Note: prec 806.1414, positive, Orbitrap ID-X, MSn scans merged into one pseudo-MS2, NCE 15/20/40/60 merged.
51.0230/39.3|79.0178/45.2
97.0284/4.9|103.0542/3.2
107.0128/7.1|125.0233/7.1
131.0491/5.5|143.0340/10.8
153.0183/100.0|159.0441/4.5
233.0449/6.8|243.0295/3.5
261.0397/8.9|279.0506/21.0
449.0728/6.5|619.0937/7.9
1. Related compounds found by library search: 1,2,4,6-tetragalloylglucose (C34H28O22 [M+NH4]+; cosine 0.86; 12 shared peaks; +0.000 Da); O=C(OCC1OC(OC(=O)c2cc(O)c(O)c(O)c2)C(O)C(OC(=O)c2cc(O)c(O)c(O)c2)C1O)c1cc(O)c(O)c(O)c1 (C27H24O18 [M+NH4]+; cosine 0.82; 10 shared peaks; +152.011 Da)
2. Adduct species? [M+NH4]+
3. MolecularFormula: C34H28O22
4. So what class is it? Phenylpropanoids and polyketides > Tannins
5. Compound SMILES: O=C(OCC1OC(OC(=O)c2cc(O)c(O)c(O)c2)C(O)C(OC(=O)c2cc(O)c(O)c(O)c2)C1OC(=O)c1cc(O)c(O)c(O)c1)c1cc(O)c(O)c(O)c1
6. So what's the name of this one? 1,3,4,6-Tetragalloylglucose
7. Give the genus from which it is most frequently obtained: Euphorbia
